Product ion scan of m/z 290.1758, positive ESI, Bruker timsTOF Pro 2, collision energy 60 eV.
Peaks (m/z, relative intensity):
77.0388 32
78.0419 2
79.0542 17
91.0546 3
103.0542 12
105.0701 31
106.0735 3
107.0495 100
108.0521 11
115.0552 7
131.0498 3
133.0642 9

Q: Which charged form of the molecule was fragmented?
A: [M+H-NH3]+
Q: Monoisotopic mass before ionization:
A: 306.1943
Q: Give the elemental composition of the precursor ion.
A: C17H24NO3+
Q: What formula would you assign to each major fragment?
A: 107.0495 C7H7O+, 105.0701 C8H9+, 103.0542 C8H7+, 79.0542 C6H7+, 77.0388 C6H5+
Q: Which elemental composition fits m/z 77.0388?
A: C6H5+
Q: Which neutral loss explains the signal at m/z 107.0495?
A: C10H17NO2
Q: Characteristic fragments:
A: 107.0495 = hydroxybenzyl; 91.0546 = benzyl/tropylium; 77.0388 = phenyl
Q: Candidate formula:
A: C17H26N2O3
Q: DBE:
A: 6
Q: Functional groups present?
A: amide; benzene ring
Q: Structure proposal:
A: CCOc1ccc(CC(CNC(=O)C(C)(C)C)C(N)=O)cc1
